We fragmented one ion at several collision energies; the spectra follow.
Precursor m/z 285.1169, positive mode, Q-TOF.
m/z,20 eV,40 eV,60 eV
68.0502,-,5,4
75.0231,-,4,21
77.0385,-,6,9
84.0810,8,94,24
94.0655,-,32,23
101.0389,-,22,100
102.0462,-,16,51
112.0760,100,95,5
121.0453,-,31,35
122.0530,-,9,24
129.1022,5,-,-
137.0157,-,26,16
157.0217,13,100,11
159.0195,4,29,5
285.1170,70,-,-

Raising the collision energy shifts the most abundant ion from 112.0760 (C6H10NO+) to 101.0389 (C8H5+).
{"adduct": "[M+H]+", "formula": "C14H18ClFN2O", "smiles": "CC(NC(=O)C1CCNCC1)c1ccc(Cl)c(F)c1"}
